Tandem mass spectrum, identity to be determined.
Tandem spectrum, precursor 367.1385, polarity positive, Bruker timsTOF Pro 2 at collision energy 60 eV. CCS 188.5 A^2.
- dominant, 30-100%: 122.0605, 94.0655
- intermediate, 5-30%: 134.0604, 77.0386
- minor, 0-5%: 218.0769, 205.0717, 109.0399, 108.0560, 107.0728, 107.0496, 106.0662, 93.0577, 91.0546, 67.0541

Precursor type [M+H]+; M(neutral) = 367.1385 - 1.0073 = 366.1312 Da.
Accurate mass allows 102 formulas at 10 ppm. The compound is C17H17F3N4O2 (+2.4 ppm, 10 rings plus double bonds).
Sub-formulas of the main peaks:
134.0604 C8H8NO+, loss of C9H10F3N3O
122.0605 C7H8NO+, loss of C10H10F3N3O
94.0655 C6H8N+, loss of C11H10F3N3O2
77.0386 C6H5+, loss of C11H13F3N4O2; phenyl
ID: Cc1ccc(NCc2cc(-c3cnn(C)c3)no2)c(OCC(F)(F)F)c1  FORMULA: C17H17F3N4O2
